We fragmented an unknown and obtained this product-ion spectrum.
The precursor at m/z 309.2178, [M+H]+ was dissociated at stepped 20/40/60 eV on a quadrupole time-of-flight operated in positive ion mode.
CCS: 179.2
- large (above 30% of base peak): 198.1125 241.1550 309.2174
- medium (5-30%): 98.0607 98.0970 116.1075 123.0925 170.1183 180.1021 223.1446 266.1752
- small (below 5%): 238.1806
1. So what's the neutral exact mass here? 308.2100
2. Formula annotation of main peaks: 266.1752 C15H24NO3+; 241.1550 C12H21N2O3+; 198.1125 C10H16NO3+
3. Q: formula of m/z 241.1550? C12H21N2O3+
4. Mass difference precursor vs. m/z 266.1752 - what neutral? C2H5N
5. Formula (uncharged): C17H28N2O3
6. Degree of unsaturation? 5
7. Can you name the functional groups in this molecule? amide, lactam, piperidine
8. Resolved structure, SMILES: CN1CC(C(=O)N2CCC(COC3CCCC3)CC2)CC1=O
9. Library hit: 4-{4-[(cyclopentyloxy)methyl]piperidine-1-carbonyl}-1-methylpyrrolidin-2-one
